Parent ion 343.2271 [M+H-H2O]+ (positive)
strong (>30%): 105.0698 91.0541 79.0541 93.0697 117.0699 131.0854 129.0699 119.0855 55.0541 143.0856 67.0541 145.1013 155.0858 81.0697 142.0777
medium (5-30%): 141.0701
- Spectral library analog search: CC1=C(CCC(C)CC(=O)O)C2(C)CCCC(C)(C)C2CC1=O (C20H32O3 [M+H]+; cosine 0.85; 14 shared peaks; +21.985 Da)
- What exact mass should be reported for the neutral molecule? 360.2301
- What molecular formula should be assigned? C22H32O4
- What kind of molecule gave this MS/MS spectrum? Fatty Acyls / Eicosanoids
- Give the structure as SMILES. CC#CCC(C)C(O)C=CC1C(O)CC2CC(=CCCCC(=O)O)CC21
- Common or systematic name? Iloprost
- Instrument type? Orbitrap ID-X
- Collision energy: 60% (normalized)
